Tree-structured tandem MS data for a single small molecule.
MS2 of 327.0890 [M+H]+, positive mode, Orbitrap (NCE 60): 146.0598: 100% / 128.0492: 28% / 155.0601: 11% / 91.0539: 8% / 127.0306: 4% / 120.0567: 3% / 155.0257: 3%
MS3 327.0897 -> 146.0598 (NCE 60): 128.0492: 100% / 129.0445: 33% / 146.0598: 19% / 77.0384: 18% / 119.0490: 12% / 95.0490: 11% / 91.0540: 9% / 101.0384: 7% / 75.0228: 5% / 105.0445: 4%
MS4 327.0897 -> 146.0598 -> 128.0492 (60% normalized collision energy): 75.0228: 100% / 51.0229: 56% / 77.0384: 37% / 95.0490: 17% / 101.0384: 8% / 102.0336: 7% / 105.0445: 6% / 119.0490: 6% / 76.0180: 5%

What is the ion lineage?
C18H16ClN2O2+ -(C9H8ClNO)-> C9H8NO+ -(H2O)-> C9H6N+
FORMULA	C18H15ClN2O2
NAME	N-[2-(4-chlorophenoxy)ethyl]-2-quinolinecarboxamide
SMILES	O=C(NCCOc1ccc(Cl)cc1)c1ccc2ccccc2n1
